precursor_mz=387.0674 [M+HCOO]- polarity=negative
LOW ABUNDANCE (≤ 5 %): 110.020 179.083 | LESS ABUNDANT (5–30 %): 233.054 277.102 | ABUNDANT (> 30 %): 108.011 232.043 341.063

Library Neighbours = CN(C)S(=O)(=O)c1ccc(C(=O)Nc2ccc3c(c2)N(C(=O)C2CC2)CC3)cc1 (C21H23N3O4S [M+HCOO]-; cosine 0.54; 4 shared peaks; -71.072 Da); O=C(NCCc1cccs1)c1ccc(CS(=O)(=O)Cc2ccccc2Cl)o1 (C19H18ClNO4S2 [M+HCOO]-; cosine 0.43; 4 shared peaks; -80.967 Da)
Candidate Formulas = C14H18N2O4S2 (-4.7 ppm), C12H21Cl2N2O3P (+7.3 ppm), C10H16F6N2S2 (+9.6 ppm); 114 CHNOPSFCl formulas within 10 ppm
Formula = C14H18N2O4S2
Fragments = 341.063 C14H17N2O4S2-, 232.043 C12H10NO2S-, 108.011 C2H6NO2S-
Smiles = Cc1ccc(CNC(=O)c2cc(S(=O)(=O)N(C)C)oc2C)s1
Instrument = Bruker timsTOF Pro 2
Collision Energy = 20 eV
Ccs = 192.1
